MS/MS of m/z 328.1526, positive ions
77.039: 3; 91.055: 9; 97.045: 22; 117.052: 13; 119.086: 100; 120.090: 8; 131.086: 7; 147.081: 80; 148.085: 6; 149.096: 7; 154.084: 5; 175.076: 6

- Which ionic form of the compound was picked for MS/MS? [M+H]+
- MONOISOTOPIC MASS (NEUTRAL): 327.1446
- What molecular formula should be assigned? C17H20F3NO2
- Annotate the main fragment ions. 119.086 C9H11+, 117.052 C6H7F2+, 97.045 C6H6F+
- rdbe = 7
- Candidate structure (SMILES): Cc1cc2c(cc1C)OC(C(=O)NCC1(C(F)(F)F)CCC1)C2
- MS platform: Bruker timsTOF Pro 2
- Collision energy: 40 eV
- CCS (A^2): 175.2
